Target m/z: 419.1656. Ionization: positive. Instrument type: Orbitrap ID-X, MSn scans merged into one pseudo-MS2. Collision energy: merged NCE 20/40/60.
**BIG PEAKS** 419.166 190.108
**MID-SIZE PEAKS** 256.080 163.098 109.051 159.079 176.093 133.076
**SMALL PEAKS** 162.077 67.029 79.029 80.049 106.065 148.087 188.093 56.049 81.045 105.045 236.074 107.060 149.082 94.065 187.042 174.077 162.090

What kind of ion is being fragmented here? [M+H]+. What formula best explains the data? C17H17F3N10. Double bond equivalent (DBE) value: 13. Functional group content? piperazine; pyrimidine; trifluoromethyl. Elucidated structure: c1nc2nc(C)c(C)c(N3CCN(c4ccc5nnc(C(F)(F)F)n5n4)CC3)n2n1.
